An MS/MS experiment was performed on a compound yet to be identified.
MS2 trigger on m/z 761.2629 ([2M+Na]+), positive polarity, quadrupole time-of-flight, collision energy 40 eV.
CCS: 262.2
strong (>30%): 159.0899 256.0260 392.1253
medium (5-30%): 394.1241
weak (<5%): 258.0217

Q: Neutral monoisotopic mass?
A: 369.1356
Q: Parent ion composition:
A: C38H40Cl2N10NaO2+
Q: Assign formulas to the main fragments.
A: 159.0899 C8H12N2Na+
Q: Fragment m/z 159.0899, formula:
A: C8H12N2Na+
Q: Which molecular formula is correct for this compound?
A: C19H20ClN5O
Q: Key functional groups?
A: urea, benzene ring, pyridine, pyrazole, aryl chloride
Q: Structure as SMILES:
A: Cc1cn(-c2ccccc2Cl)nc1NC(=O)N(C)C(C)c1ccccn1
